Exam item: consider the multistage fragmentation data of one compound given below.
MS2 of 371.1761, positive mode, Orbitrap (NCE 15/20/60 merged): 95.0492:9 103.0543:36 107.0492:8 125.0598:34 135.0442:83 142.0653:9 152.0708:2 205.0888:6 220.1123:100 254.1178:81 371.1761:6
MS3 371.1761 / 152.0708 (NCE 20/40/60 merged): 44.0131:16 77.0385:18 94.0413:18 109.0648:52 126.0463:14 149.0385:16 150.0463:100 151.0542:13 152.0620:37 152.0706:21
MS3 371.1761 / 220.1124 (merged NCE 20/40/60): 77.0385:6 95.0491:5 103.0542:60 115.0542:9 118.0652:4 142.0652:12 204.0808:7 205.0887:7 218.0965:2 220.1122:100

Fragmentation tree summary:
C24H23N2O2+, minus C16H13N gives C8H10NO2+
C24H23N2O2+, minus C8H9NO2 gives C16H14N+
{"adduct": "[M+H]+", "formula": "C24H22N2O2", "class": "Organoheterocyclic compounds / Indoles and derivatives", "smiles": "O=C(NCC(c1ccccc1)c1c[nH]c2ccccc12)c1cccc(OC)c1"}
